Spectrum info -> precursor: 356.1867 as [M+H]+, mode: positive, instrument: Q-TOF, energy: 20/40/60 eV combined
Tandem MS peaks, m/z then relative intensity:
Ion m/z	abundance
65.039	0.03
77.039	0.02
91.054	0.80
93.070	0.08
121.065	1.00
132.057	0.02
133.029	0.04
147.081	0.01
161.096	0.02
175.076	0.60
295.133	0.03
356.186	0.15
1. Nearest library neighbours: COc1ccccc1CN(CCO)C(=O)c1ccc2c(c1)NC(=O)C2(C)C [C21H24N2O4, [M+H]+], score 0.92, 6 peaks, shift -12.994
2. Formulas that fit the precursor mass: C21H25NO4 (+3.0 ppm), C15H26N5O3P (+5.9 ppm), C16H25F4NO3 (+6.7 ppm); 43 CHNOPSFCl formulas within 10 ppm
3. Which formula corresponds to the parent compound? C21H25NO4
4. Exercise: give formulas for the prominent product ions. 175.076 C11H11O2+; 133.029 C8H5O2+; 121.065 C8H9O+; 93.070 C7H9+; 91.054 C7H7+
5. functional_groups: amide; alcohol; methoxy; benzene ring
6. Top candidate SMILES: COc1ccccc1CN(CCO)C(=O)c1ccc2c(c1)C(C)(C)CO2
